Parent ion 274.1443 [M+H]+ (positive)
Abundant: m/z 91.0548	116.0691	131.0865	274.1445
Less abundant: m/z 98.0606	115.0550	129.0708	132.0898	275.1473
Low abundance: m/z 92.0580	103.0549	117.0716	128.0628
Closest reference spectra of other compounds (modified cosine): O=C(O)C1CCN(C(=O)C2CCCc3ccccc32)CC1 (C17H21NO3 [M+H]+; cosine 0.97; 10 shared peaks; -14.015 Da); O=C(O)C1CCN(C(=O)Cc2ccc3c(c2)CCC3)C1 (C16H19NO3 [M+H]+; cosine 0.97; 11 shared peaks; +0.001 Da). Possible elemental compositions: C7H21FN5O3P (+1.5 ppm), C16H19NO3 (+1.9 ppm), C11H20ClN5O (+5.1 ppm), C10H21F2NO5 (-6.4 ppm); 13 CHNOPSFCl formulas within 10 ppm. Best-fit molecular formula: C16H19NO3. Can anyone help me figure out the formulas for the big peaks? 131.0865 C10H11+; 98.0606 C5H8NO+; 91.0548 C7H7+. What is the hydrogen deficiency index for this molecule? 8. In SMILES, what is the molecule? N1(C(=O)C2CCCc3ccccc32)CCC(C(=O)O)C1. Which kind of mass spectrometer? Bruker timsTOF Pro 2. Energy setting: 20/40/60 eV combined. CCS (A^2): 161.1.
